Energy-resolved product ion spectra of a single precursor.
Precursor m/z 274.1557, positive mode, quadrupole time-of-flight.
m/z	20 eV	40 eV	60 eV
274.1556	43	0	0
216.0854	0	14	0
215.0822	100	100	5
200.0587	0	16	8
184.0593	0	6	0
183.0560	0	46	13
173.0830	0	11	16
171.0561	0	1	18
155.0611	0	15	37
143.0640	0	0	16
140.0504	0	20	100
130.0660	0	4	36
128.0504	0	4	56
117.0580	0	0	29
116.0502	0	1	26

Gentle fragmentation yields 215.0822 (C12H11N2O2+) as the main ion, while stronger fragmentation makes 140.0504 (C10H6N+) the main ion.
adduct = [M+H]+
fragments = 215.0822 C12H11N2O2+, 200.0587 C11H8N2O2+, 183.0560 C11H7N2O+, 173.0830 C11H11NO+, 171.0561 C10H7N2O+, 155.0611 C10H7N2+, 140.0504 C10H6N+, 130.0660 C9H8N+
formula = C15H19N3O2
smiles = CCN(C)C(=O)NCc1cc(OC)nc2ccccc12
